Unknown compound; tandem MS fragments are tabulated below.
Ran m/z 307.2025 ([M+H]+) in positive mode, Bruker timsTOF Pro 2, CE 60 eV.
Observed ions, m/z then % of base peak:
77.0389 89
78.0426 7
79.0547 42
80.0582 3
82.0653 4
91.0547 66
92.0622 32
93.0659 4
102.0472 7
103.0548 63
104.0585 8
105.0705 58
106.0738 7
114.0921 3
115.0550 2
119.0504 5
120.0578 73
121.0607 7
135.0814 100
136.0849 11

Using [M+H]+, the arithmetic 307.2025 - 1.0073 gives 306.1952 Da for M.
Of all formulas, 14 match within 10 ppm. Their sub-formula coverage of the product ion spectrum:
C17H26N2O3 +2.9 ppm, 96%
C15H23FN6 -5.2 ppm, 61%
C11H27N6O2P +6.2 ppm, 32%
The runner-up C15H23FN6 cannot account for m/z 135.0814, which C17H26N2O3 explains as C9H11O+.
Preferred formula C17H26N2O3 -- +2.9 ppm, RDBE 6, strongest fragment support.
The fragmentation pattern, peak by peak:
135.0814 C9H11O+, loss of C8H16N2O2
120.0578 C8H8O+, loss of C9H19N2O2
105.0705 C8H9+, loss of C9H18N2O3
103.0548 C8H7+, loss of C9H20N2O3
102.0472 C8H6+, loss of C9H21N2O3
92.0622 C7H8+, loss of C10H19N2O3
91.0547 C7H7+, loss of C10H20N2O3; benzyl/tropylium
79.0547 C6H7+, loss of C11H20N2O3
77.0389 C6H5+, loss of C11H22N2O3; phenyl
Proposed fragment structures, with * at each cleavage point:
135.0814 *Cc1ccc(C)c(OC)c1
120.0578 *c1ccc(C)c(OC)c1
105.0705 *Cc1ccc(C)c(*)c1
103.0548 *Cc1ccc(C)c(*)c1
Formula C17H26N2O3 - structure C1CCN(Cc2ccc(C)c(OC)c2)C1(COC)C(=O)NC.
